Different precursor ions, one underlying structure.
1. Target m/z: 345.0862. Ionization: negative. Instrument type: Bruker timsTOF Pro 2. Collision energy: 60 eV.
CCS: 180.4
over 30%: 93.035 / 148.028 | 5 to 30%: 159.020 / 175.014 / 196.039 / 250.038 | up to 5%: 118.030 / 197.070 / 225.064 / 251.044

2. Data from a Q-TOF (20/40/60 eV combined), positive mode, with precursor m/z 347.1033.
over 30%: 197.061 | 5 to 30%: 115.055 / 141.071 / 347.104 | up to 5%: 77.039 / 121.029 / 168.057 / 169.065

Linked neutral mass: 346.0935 from 345.0862 as [M-H]-; 346.0960 from 347.1033 as [M+H]+
What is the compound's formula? C20H14N2O4
Major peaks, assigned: from the [M-H]- precursor, 250.038 C14H6N2O3-; 175.014 C8H3N2O3-; 159.020 C8H3N2O2-; 148.028 C7H4N2O2-; 93.035 C6H5O-
Proposed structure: O=C(Nc1ccc2oc(=O)[nH]c2c1)c1ccccc1Oc1ccccc1
